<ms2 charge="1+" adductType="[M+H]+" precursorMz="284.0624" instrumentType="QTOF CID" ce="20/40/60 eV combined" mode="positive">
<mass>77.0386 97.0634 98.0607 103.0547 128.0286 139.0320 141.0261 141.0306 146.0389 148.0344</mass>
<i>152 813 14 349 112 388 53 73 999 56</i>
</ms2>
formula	C12H14ClN3OS
smiles	CC(c1ccc(Cl)cc1)S(=O)Cc1nncn1C
